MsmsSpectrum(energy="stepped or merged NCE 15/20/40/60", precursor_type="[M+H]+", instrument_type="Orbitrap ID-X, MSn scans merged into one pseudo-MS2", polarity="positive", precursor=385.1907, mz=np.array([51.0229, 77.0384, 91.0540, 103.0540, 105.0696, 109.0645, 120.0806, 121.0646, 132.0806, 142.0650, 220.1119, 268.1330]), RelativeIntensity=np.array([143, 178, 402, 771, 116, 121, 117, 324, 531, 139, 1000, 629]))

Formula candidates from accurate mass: C17H34ClFN2S2 (-0.5 ppm), C25H24N2O2 (-0.9 ppm), C14H27ClF2N6O2 (-4.6 ppm), C10H25FN10O3S (+4.8 ppm); 41 CHNOPSFCl formulas within 5 ppm
What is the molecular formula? C25H24N2O2
What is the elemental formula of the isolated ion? C25H25N2O2+
Canonical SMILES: Cc1cccc(OCC(=O)NCC(c2ccccc2)c2c[nH]c3ccccc23)c1
Library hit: N-[2-(1H-indol-3-yl)-2-phenylethyl]-2-(3-methylphenoxy)acetamide
